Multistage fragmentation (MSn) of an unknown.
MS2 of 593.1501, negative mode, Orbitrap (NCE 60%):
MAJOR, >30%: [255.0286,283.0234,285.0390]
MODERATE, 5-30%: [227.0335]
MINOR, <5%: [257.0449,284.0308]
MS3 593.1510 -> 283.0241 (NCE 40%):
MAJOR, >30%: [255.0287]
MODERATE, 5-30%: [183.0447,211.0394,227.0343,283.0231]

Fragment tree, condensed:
C27H29O15- -(C12H22O9)-> C15H7O6-
Adduct	[M-H]-
Formula	C27H30O15
Class	Flavonoid glycosides
Np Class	Shikimates and Phenylpropanoids > Flavonoids > Flavonols
Smiles	o1c(-c2ccc(O)cc2)c(OC2OC(CO)C(O)C(O)C2O)c(=O)c2c(O)cc(OC3OC(C)C(O)C(O)C3O)cc12
